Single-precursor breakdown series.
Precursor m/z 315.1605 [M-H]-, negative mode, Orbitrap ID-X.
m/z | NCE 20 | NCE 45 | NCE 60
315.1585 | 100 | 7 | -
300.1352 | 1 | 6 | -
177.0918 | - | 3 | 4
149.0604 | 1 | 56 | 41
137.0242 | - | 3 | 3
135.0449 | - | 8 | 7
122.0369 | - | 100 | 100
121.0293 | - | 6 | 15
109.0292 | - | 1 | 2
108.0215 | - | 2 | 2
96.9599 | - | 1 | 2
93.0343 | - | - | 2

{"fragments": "149.0604 C9H9O2-, 122.0369 C7H6O2-, 121.0293 C7H5O2-", "formula": "C19H24O4", "class": "Dibenzylbutane lignans", "smiles": "COc1cc(CC(C)C(C)Cc2ccc(O)c(O)c2)ccc1O"}
